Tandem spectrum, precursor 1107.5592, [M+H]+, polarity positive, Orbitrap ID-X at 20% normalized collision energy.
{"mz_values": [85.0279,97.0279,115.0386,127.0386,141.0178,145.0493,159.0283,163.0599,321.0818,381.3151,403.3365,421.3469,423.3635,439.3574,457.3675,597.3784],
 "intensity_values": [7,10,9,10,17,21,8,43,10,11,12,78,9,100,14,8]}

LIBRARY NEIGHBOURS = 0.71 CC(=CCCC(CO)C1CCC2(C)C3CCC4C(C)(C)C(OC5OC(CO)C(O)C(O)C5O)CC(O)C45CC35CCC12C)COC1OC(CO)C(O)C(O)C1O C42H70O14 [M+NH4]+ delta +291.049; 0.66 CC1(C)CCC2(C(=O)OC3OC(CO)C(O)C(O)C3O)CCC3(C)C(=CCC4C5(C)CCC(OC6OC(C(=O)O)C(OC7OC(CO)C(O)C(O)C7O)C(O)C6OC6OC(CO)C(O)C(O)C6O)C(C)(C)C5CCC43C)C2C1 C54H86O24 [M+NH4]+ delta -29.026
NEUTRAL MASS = 1106.5509
FORMULA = C53H86O24
FRAGMENTS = 163.0599 C6H11O5+; 145.0493 C6H9O4+; 141.0178 C6H5O4+; 127.0386 C6H7O3+; 97.0279 C5H5O2+
RDBE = 11
SMILES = CC1(C)CC2C3=CCC4C5(C)CCC(OC6OC(C(=O)O)C(O)C(O)C6OC6OC(CO)C(O)C(O)C6O)C(C)(CO)C5CCC4(C)C3(C)CCC2(C)C(OC2OCC(O)C(OC3OC(CO)C(O)C(O)C3O)C2O)C1O
